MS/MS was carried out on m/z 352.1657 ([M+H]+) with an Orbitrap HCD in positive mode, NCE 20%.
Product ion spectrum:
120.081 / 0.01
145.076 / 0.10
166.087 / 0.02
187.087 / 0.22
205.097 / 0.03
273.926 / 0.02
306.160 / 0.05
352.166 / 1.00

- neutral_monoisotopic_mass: 351.1583
- State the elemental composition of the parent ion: C20H22N3O3+
- For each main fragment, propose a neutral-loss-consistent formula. 306.160 C19H20N3O+; 187.087 C11H11N2O+; 145.076 C9H9N2+
- Formula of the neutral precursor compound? C20H21N3O3
- RDBE: 12
- Groups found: carboxylic acid, amide, benzene ring, imidazole
- 2D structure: Cn1cnc2cc(CCC(=O)NC(Cc3ccccc3)C(=O)O)ccc21
